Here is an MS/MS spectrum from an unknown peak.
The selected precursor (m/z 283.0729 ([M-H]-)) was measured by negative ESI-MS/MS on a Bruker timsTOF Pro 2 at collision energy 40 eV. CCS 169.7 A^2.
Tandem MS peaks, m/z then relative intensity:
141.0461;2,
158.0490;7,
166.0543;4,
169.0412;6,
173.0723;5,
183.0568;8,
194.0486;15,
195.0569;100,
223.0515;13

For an [M-H]- ion, the uncharged species has mass 283.0729 + 1.0073 = 284.0802 Da.
Of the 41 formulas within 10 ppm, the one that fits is C15H12N2O4 (+1.7 ppm, RDBE 11).
So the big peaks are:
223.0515 C13H7N2O2-, loss of C2H4O2
195.0569 C12H7N2O-, loss of C3H4O3
158.0490 C9H6N2O-, loss of C6H5O3
Fragment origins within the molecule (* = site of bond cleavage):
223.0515 *c1ccc(Cc2nc3ccccc3c(=O)[nH]2)o1
158.0490 *Cc1nc2ccccc2c(=O)[nH]1
Correct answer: COC(=O)c1ccc(Cc2nc3ccccc3c(=O)[nH]2)o1 with formula C15H12N2O4
